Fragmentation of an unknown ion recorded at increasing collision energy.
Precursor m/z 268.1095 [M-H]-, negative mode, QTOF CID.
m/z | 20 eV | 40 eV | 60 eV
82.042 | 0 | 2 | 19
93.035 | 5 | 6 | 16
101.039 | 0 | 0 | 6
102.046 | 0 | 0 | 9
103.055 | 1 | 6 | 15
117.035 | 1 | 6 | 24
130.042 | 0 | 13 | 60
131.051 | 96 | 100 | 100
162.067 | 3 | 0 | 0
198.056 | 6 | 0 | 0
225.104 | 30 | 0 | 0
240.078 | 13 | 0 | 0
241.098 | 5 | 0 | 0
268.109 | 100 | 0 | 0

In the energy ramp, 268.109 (C15H14N3O2-) starts as the base peak and 131.051 (C9H7O-) ends as it.
FORMULA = C15H15N3O2
SMILES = CCn1nccc1NC(=O)C1=Cc2ccccc2OC1
NAME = N-(1-ethyl-1H-pyrazol-5-yl)-2H-chromene-3-carboxamide
